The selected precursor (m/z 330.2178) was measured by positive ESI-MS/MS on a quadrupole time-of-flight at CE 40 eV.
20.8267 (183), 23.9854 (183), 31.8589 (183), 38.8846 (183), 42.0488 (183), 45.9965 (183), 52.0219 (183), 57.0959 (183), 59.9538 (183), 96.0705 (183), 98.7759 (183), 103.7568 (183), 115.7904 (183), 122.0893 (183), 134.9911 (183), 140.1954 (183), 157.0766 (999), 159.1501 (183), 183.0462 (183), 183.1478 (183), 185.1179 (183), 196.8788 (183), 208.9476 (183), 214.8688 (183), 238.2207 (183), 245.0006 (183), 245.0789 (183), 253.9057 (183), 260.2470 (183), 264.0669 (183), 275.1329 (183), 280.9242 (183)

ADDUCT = [M+H]+
CANDIDATE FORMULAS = C19H27N3O2 (+0.6 ppm), C14H30F3N3S (-2.2 ppm), C14H27F4N3O (+4.6 ppm); 19 CHNOPSFCl formulas within 10 ppm
FORMULA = C19H27N3O2
FRAGMENTS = 185.1179 C8H15N3O2+, 157.0766 C10H9N2+
SMILES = COCC(O)CNCc1cnn(C2CCCC2)c1-c1ccccc1
